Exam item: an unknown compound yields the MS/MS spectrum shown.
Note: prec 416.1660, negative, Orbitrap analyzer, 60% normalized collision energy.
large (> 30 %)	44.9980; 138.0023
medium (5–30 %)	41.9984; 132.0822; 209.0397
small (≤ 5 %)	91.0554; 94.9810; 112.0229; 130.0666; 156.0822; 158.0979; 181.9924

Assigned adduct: [M+HCOO]-. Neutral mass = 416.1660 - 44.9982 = 371.1678 Da.
Formula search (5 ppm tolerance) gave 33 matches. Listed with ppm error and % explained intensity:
C17H26FN3O3S -0.3 ppm, 100%
C13H25N9S2 +1.0 ppm, 98%
C20H25N3O2S +2.8 ppm, 100%
Coverage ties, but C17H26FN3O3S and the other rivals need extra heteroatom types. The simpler C20H25N3O2S is right (+2.8 ppm; RDBE 10).
Major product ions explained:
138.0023 C6H4NOS-, loss of C15H22N2O3
132.0822 C9H10N-, loss of C12H16N2O4S
112.0229 C5H6NS-, loss of C16H20N2O4
91.0554 C7H7-, loss of C14H19N3O4S
41.9984 CNO-, loss of C20H26N2O3S; cyanate
Fragment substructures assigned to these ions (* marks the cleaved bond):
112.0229 *Nc1cc(*)sc1C
91.0554 *c1cccc(C)c1
Final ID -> c1(C2CCCN2C(=O)Nc2cc(C(=O)NCC)sc2C)cccc(C)c1 | C20H25N3O2S
